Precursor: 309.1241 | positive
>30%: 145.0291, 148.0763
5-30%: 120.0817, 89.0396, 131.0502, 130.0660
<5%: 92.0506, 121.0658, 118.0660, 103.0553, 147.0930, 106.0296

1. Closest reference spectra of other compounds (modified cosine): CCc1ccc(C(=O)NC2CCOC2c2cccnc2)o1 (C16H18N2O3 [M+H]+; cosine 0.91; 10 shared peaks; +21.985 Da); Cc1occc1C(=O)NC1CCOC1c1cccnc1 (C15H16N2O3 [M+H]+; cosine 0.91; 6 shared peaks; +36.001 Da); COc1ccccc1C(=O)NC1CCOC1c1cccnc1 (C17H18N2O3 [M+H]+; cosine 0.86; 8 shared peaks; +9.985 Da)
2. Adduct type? [M+H]+
3. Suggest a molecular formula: C18H16N2O3
4. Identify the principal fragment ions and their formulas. 148.0763 C9H10NO+, 145.0291 C9H5O2+, 120.0817 C8H10N+
5. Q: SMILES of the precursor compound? O=C(NC1CCOC1c1cccnc1)c1cc2ccccc2o1
6. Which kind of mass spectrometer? Bruker timsTOF Pro 2
7. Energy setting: 40 eV
8. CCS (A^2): 178.9
